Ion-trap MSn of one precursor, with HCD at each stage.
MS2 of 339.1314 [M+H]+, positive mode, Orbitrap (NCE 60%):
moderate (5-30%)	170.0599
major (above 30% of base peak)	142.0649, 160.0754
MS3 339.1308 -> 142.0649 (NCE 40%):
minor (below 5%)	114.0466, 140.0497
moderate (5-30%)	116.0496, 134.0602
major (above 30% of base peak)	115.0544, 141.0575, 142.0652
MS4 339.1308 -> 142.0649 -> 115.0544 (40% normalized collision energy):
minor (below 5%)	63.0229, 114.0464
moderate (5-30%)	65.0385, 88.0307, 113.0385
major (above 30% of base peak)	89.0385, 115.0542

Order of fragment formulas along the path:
C17H18F3N2O2+ -(C7H10F3NO2)-> C10H8N+ -(CHN)-> C9H7+
{"formula": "C17H17F3N2O2", "smiles": "n1cccc2cccc(CC(=O)N3CCC(O)(C(F)(F)F)CC3)c12", "name": "1-[4-hydroxy-4-(trifluoromethyl)piperidin-1-yl]-2-(quinolin-8-yl)ethan-1-one"}
